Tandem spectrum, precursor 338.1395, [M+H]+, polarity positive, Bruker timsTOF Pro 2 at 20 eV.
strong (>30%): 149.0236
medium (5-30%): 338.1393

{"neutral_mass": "337.1314", "candidate_formulas": "C14H25Cl2N3O2 (-0.5 ppm), C9H22ClF2N5O4 (-1.8 ppm), C20H19NO4 (+2.4 ppm), C10H17F2N7O4 (+3.6 ppm), C12H23N3O6S (+4.4 ppm); 56 CHNOPSFCl formulas within 10 ppm", "formula": "C20H19NO4", "smiles": "COc1ccc2c(c1)C1(CC1)CN(C(=O)c1ccc(C(=O)O)cc1)C2"}
